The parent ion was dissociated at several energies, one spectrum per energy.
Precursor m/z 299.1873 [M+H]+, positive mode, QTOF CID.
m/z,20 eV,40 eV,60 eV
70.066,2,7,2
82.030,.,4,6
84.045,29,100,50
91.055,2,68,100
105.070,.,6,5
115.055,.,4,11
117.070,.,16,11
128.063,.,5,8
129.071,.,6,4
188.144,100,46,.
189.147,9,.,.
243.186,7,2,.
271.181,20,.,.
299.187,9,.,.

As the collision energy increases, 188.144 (C13H18N+) gives way to 91.055 (C7H7+) as the dominant ion.
Question: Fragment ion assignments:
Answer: 188.144 C13H18N+, 117.070 C9H9+, 115.055 C9H7+, 91.055 C7H7+, 84.045 C4H6NO+
Question: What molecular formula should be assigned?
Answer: C17H22N4O
Question: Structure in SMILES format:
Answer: Cn1cc(C(=O)N2CCC(CCc3ccccc3)CC2)nn1
